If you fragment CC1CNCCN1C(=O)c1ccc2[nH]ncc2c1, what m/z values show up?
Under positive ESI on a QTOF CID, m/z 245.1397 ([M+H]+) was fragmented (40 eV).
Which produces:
Large: 117.0452 [C7H5N2+]	145.0404 [C8H5N2O+]
Medium: 90.0343
CCS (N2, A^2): 158.1
